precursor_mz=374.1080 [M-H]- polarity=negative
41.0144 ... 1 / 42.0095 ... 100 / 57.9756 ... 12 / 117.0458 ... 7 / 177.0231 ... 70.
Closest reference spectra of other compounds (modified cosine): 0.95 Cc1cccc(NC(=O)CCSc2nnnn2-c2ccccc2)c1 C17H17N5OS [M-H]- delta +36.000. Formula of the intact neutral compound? C20H17N5OS. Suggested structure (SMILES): O=C(CCSc1nnnn1-c1ccccc1)Nc1cccc2ccccc12. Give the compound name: N-(naphthalen-1-yl)-3-[(1-phenyl-1H-tetrazol-5-yl)sulfanyl]propanamide. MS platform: Orbitrap ID-X, MSn scans merged into one pseudo-MS2. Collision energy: stepped or merged NCE 15/20/40/60.
